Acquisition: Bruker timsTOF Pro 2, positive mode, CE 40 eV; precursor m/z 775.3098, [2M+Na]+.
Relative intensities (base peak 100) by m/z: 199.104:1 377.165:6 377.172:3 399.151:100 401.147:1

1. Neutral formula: C20H22F2N2O3
